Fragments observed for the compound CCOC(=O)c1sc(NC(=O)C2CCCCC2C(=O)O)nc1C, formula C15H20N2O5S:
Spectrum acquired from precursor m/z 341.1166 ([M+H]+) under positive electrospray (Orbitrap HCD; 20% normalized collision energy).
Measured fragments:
109.065 4 C7H9O+
155.070 8 C8H11O3+
159.022 5 C5H7N2O2S+
187.053 100 C7H11N2O2S+
188.053 11
295.074 3 C13H15N2O4S+
323.106 52 C15H19N2O4S+
341.115 49 C15H21N2O5S+
